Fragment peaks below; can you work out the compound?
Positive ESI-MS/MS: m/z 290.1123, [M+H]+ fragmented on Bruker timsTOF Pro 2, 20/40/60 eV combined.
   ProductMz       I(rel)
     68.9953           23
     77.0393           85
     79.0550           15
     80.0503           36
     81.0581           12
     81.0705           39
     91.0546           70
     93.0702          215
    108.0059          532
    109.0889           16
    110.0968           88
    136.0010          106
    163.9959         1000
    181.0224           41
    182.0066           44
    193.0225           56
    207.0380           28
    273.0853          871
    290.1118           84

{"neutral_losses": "H3N (ammonia) to 273.0853", "formula": "C12H14F3N3O2", "name": "6-[2-(trifluoromethyl)-1,3-oxazole-4-carbonyl]-6-azaspiro[3.4]octan-8-amine", "smiles": "NC1CN(C(=O)c2coc(C(F)(F)F)n2)CC12CCC2"}
